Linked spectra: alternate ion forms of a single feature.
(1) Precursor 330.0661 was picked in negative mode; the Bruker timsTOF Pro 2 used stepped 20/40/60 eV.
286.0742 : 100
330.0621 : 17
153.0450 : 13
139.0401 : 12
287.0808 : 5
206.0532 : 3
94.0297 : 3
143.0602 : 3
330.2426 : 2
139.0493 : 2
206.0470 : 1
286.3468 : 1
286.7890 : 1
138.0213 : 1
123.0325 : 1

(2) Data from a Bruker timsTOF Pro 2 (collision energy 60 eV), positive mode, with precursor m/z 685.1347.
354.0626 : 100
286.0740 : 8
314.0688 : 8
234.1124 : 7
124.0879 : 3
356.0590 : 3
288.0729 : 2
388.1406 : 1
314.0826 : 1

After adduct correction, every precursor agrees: 331.0734 from 330.0661 as [M-H]-, 331.0727 from 685.1347 as [2M+Na]+.
formula: C13H17NO7S
fragments: from the [M-H]- precursor, 206.0532 C7H12NO4S-, 139.0401 C7H7O3-, 94.0297 C5H4NO-
name: (3R)-1-{[4-(methoxycarbonyl)-5-methylfuran-2-yl]sulfonyl}piperidine-3-carboxylic acid
smiles: COC(=O)c1cc(S(=O)(=O)N2CCCC(C(=O)O)C2)oc1C
